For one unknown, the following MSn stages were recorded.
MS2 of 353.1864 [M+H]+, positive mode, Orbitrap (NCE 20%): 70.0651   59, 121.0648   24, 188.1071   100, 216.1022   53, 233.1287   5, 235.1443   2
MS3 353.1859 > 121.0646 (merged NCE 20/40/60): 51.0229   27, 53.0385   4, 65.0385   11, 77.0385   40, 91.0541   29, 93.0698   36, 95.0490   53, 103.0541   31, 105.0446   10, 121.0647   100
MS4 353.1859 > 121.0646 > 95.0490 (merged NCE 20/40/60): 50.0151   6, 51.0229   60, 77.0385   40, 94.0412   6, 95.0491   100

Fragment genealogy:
C21H25N2O3+ -(C13H16N2O2)-> C8H9O+ -(C2H2)-> C6H7O+
Which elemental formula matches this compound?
C21H24N2O3
In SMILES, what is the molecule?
CC(NC(=O)C1CCCN1C(=O)Cc1ccccc1)c1cccc(O)c1
